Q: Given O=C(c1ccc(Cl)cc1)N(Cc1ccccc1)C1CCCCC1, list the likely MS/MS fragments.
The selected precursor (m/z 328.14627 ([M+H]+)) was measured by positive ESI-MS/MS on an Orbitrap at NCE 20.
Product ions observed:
m/z (Th)	intensity	label
83.08566	27	C6H11+
91.05427	654	C7H7+
138.01080	25	C7H5ClN+
138.99468	157	C7H4ClO+
168.02147	39	C8H7ClNO+
246.06855	1000	C14H13ClNO+
328.14681	588	C20H23ClNO+
